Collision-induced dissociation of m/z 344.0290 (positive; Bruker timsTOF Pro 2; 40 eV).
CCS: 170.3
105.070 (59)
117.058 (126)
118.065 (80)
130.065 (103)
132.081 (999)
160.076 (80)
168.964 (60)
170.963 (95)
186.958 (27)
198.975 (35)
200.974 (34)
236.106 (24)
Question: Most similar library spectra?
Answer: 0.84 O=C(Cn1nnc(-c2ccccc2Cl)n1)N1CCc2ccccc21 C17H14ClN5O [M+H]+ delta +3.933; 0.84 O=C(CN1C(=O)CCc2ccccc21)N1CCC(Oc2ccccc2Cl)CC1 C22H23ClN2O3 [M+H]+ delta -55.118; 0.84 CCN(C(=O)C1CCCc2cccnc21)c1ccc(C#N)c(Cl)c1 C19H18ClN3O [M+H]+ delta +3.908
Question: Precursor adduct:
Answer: [M+H-H2O]+
Question: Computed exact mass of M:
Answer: 361.0314
Question: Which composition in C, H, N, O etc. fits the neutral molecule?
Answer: C17H16BrNO3
Question: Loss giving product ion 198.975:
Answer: C9H7NO
Question: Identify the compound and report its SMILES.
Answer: O=C(COc1ccc(Br)cc1CO)N1CCc2ccccc21
